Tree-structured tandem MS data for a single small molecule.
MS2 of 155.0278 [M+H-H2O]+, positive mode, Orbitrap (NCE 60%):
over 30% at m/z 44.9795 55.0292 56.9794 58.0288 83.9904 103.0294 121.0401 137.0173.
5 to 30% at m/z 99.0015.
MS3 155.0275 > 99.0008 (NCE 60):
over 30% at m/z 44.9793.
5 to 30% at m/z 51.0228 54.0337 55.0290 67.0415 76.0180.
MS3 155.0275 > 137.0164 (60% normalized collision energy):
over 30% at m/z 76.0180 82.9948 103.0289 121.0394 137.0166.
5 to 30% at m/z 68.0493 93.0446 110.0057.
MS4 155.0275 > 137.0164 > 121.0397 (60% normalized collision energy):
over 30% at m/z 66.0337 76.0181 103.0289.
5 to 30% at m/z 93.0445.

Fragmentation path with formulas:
C6H7N2OS+ -(C3H4O)-> C3H3N2S+
C6H7N2OS+ -(H2O)-> C6H5N2S+
Which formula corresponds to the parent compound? C6H8N2O2S
Give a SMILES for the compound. OC(=O)c1ncsc1NCC
